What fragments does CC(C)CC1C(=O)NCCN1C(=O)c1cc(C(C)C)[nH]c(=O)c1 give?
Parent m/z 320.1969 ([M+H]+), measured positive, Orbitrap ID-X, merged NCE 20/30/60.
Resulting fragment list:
67.054 <19>
93.069 <14>
108.080 <6>
136.075 <12>
164.070 <20>
207.113 <100>
292.202 <20>
320.197 <63>
